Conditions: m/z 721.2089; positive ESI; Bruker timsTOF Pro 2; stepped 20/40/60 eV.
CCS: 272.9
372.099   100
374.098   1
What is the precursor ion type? [2M+Na]+
exact_mass_neutral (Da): 349.1096
Formula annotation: C16H19N3O4S
